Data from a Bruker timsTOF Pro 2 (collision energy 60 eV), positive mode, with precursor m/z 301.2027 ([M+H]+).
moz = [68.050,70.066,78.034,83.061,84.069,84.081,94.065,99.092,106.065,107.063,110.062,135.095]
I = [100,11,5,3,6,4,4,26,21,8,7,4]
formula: C17H24N4O
smiles: Cc1noc(C)c1CN1CCN(CCc2ccncc2)CC1
